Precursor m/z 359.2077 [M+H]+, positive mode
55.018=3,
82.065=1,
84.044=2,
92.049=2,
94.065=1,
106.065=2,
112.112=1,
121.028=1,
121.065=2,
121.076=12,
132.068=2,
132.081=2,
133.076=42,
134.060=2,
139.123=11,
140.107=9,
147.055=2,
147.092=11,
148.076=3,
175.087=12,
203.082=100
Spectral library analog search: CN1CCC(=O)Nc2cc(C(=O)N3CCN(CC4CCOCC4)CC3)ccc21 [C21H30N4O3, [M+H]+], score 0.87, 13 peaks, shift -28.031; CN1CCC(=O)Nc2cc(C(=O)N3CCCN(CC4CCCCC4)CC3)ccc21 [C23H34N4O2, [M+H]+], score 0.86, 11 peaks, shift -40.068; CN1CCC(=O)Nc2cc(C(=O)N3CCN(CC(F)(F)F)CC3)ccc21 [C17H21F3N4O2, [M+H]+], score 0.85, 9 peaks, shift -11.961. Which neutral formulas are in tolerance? C19H26N4O3 (-0.2 ppm), C18H34Cl2F2 (-0.4 ppm), C14H26F4N4O2 (+3.4 ppm), C18H30O7 (+3.5 ppm), C17H31N2O4P (-4.8 ppm); 24 CHNOPSFCl formulas within 5 ppm. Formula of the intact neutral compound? C19H26N4O3. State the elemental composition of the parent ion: C19H27N4O3+. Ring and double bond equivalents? 9. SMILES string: C1CN(C)c2ccc(C(=O)NCC(C)N3CCCCC3=O)cc2NC1=O. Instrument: Orbitrap ID-X. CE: 60% (normalized).
